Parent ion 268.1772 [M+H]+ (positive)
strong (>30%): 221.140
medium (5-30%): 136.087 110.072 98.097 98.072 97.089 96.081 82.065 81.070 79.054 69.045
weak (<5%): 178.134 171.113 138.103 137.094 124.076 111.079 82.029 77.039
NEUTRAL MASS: 267.1695
FORMULA: C12H21N5O2
FRAGMENTS: 221.140 C11H17N4O+; 136.087 C7H10N3+; 98.097 C6H12N+; 98.072 C4H8N3+; 96.081 C6H10N+; 82.065 C5H8N+; 81.070 C6H9+; 79.054 C6H7+
RDBE: 5
SMILES: CONC(=O)N1CCCC(Cn2nc(C)nc2C)C1
INSTRUMENT: Bruker timsTOF Pro 2
COLLISION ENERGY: 40 eV
CCS: 158.2
